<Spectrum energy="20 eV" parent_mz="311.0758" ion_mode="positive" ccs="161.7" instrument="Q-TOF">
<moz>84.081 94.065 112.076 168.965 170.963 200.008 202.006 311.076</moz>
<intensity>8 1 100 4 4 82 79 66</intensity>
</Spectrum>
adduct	[M+H]+
neutral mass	310.0681
formula	C14H19BrN2O
precursor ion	C14H20BrN2O+
diagnostic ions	84.081 = tetrahydropyridinium (piperidine type)
rdbe	6
smiles	CN(Cc1ccccc1Br)C(=O)C1CCNCC1
